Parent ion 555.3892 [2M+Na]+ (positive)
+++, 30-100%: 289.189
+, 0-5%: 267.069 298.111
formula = C15H26N2O2
fragments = 289.189 C15H26N2NaO2+
instrument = Bruker timsTOF Pro 2
collision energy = 20 eV
ccs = 235.7
